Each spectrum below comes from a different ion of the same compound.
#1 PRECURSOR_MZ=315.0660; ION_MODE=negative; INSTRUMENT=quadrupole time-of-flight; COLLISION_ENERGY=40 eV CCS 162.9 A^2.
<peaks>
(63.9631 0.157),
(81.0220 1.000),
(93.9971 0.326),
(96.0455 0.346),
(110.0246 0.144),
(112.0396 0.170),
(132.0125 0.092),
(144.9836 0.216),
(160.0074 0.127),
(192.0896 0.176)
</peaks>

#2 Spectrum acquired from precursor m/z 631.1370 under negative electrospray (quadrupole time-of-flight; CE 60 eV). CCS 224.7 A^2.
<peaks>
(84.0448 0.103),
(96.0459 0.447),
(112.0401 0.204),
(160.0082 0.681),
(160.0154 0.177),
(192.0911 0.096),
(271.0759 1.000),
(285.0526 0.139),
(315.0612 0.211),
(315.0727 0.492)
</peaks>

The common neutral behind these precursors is 316.0733 from 315.0660 as [M-H]-; 316.0721 from 631.1370 as [2M-H]-.
formula: C12H16N2O6S
fragments: from the [2M-H]- precursor, 271.0759 C11H15N2O4S-; 160.0082 C5H6NO3S-; 112.0401 C5H6NO2-; 96.0459 C5H6NO-; 84.0448 C4H6NO-
smiles: CNS(=O)(=O)c1ccc(C(=O)N2CCC(C)(C(=O)O)C2)o1
